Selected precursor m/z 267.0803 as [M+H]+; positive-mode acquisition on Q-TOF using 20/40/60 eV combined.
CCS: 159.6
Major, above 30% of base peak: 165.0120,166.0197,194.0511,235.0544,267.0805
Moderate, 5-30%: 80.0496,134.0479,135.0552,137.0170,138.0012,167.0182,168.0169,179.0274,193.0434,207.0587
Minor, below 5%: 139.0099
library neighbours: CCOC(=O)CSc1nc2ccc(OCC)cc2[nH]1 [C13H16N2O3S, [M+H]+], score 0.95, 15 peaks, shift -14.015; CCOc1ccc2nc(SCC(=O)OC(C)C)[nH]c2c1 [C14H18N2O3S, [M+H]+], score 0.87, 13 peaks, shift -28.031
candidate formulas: C12H11F5O (+0.1 ppm), C12H14N2O3S (+1.9 ppm), C14H15ClO3 (+7.7 ppm), C12H14F4S (-8.3 ppm), C14H12F2O3 (-9.1 ppm); 31 CHNOPSFCl formulas within 10 ppm
formula: C12H14N2O3S
smiles: CCOc1ccc2[nH]c(SCC(=O)OC)nc2c1
